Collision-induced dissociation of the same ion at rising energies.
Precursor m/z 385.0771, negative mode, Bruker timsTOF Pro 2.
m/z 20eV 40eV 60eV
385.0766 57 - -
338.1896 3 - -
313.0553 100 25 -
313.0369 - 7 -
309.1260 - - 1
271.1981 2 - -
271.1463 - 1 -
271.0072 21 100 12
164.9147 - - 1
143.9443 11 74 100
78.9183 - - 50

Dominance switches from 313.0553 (C13H18BrN2O2-) to 143.9443 (C4H3BrN-) across the collision energy range.
- Name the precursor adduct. [M-H]-
- Annotated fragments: 313.0553 C13H18BrN2O2-; 271.0072 C10H12BrN2O2-; 143.9443 C4H3BrN-; 78.9183 Br-
- Molecular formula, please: C16H23BrN2O4
- Structure, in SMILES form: CC(C)n1cc(Br)cc1C(=O)N(CCC(=O)O)C1CCOCC1
